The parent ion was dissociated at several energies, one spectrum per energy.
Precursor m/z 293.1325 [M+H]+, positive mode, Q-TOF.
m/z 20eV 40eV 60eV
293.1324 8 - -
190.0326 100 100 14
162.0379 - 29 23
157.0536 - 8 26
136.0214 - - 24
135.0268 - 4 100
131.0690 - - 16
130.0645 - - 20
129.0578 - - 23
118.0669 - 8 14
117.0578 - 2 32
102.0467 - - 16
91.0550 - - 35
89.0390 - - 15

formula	C15H20N2O2S
smiles	Cc1ccc(-c2c[nH]cc2C(=O)NC(CO)C(C)C)s1
